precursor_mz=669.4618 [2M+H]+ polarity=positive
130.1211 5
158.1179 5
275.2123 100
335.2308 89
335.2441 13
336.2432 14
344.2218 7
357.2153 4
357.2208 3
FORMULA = C19H30N2O3
RDBE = 6
NAME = methyl 3,3-dimethyl-2-[({[2-methyl-6-(propan-2-yl)phenyl]carbamoyl}methyl)amino]butanoate
SMILES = c1(C(C)C)cccc(C)c1NC(=O)CNC(C(=O)OC)C(C)(C)C
INSTRUMENT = Bruker timsTOF Pro 2
COLLISION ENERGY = 40 eV
